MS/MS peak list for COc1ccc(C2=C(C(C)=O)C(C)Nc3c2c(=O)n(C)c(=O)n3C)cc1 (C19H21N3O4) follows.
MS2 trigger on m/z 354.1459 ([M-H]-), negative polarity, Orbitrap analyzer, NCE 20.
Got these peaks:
#ProductMz,Height
204.0761,0.043
246.0864,0.104
354.1434,1.000
